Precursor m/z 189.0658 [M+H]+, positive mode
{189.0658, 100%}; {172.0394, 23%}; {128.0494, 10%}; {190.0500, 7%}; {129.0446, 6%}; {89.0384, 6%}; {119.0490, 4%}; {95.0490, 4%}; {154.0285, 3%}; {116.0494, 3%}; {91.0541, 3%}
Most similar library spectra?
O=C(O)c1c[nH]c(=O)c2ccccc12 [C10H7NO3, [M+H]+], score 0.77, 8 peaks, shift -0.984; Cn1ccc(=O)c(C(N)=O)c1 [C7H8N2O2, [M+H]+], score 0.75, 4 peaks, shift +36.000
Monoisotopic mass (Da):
188.0586
Elemental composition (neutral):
C10H8N2O2
Neutral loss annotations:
H3N (ammonia) to 172.0394
Detected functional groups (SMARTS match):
carboxylic acid, benzene ring, pyridine
2D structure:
Nc1nccc2cc(C(=O)O)ccc12
Instrument:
Orbitrap ID-X
Collision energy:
stepped or merged NCE 15/20/60
